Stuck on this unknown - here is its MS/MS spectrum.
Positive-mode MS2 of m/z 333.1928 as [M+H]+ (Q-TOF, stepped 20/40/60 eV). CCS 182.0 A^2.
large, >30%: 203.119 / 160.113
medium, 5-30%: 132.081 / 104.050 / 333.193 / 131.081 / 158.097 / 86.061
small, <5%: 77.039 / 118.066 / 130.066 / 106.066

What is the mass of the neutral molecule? 332.1848
Parent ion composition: C17H25N4O3+
Calculated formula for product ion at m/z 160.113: C11H14N+
How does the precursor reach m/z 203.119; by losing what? C5H10N2O2
Which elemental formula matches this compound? C17H24N4O3
Contained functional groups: amide; aniline nitrogen; urea; benzene ring; piperidine; morpholine
Compound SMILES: C1(NC(=O)N2CCOC(C(N)=O)C2)CCCN(c2ccccc2)C1
What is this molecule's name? N4-(1-phenylpiperidin-3-yl)morpholine-2,4-dicarboxamide
